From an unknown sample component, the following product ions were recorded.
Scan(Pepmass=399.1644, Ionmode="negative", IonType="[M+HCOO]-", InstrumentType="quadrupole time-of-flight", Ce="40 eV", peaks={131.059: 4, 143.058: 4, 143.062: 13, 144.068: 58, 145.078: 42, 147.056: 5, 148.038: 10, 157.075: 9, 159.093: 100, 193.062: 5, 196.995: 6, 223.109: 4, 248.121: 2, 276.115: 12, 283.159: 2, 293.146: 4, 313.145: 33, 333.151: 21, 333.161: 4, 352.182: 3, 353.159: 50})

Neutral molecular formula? C17H21F3N4O. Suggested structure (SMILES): c1(CC)nc2ccccc2n1CC(=O)N1CC(N)CCC1C(F)(F)F.
